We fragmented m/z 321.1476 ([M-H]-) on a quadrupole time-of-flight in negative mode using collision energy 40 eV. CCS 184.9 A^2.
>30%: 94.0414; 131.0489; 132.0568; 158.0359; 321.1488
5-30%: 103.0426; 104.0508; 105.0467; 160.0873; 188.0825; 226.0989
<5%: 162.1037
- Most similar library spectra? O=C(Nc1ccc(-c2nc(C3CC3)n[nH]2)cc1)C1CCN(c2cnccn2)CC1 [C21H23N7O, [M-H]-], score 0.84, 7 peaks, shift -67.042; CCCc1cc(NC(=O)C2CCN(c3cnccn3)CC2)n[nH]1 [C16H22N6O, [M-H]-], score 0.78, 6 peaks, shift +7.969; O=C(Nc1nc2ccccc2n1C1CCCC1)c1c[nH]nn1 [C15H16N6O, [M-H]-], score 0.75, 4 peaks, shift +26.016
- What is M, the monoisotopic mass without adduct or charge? 322.1542
- What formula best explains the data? C17H18N6O
- Report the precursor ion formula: C17H17N6O-
- Functional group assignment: amide; benzene ring; piperidine; pyrazole
- Molecular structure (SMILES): O=C(Nc1ccc2[nH]ncc2c1)C1CCN(c2cnccn2)CC1
